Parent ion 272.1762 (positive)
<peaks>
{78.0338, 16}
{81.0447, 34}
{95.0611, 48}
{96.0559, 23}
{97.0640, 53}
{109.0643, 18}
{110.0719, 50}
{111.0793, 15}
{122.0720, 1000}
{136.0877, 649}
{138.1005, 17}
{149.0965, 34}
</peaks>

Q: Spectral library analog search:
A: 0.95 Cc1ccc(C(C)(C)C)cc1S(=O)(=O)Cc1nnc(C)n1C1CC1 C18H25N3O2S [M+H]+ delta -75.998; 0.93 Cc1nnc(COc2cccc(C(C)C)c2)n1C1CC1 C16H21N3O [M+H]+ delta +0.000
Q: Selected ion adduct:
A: [M+H]+
Q: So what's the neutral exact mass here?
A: 271.1685
Q: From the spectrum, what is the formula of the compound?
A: C16H21N3O
Q: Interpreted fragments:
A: 149.0965 C10H13O+; 136.0877 C7H10N3+; 122.0720 C6H8N3+; 110.0719 C5H8N3+; 81.0447 C4H5N2+
Q: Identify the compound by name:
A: 4-cyclopropyl-3-methyl-5-[(2,3,6-trimethylphenoxy)methyl]-4H-1,2,4-triazole
Q: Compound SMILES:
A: Cc1ccc(C)c(OCc2nnc(C)n2C2CC2)c1C
Q: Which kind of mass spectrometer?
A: Bruker timsTOF Pro 2
Q: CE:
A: 40 eV
Q: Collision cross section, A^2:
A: 167.6
